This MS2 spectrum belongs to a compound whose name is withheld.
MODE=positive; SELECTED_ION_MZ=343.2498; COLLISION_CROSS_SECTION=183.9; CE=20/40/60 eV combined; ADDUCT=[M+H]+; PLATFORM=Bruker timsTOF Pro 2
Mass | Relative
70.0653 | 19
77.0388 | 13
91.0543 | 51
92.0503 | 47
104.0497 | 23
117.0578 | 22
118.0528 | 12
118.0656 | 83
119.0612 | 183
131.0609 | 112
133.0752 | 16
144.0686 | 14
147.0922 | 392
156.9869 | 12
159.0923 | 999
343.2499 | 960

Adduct [M+H]+ -> M = 343.2498 - 1.0073 = 342.2425 Da
14 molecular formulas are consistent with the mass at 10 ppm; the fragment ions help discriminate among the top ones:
C20H30N4O +1.6 ppm, 96%
C17H31FN4O2 -1.7 ppm, 5%
C18H35N2O2P -3.2 ppm, 7%
C13H27FN10 +6.1 ppm, 41%
C17H34N4OS -8.2 ppm, 4%
C20H30N4O (+1.6 ppm, RDBE 8) gives the best fit to the product ions.
How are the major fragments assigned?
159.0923 C10H11N2+, loss of C10H20N2O
147.0922 C9H11N2+, loss of C11H20N2O
131.0609 C8H7N2+, loss of C12H24N2O
119.0612 C7H7N2+, loss of C13H24N2O
92.0503 C6H6N+, loss of C14H25N3O
Which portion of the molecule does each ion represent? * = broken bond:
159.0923 *Cc1nc2ccccc2n1CC
147.0922 *c1nc2ccccc2n1CC
119.0612 *c1nc2ccccc2n1*
Candidate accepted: CCn1c(CNC2CCN(C(=O)C(C)(C)C)CC2)nc2ccccc21, C20H30N4O.
Closely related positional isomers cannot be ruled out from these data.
